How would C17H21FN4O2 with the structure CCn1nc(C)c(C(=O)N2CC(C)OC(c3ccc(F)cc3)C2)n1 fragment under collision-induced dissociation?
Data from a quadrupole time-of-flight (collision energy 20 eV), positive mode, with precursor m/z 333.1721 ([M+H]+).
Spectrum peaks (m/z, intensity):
strong (>30%): 138.067 178.103 333.172
medium (5-30%): 195.125 232.125 315.162
CCS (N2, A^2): 181.0
